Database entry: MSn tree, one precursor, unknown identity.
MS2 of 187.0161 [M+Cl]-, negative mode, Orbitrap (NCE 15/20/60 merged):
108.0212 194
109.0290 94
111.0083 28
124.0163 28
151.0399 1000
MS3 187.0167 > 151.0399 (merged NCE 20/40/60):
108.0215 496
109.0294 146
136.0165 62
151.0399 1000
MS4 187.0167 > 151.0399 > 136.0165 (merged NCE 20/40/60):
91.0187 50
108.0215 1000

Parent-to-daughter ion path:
C8H8ClO3- -(ClH)-> C8H7O3- -(CH3)-> C7H4O3-
Formula: C8H8O3
Class: Organooxygen compounds / Carbonyl compounds
Smiles: c1cc(O)c(O)cc1C(C)=O
Name: 3',4'-Dihydroxyacetophenone
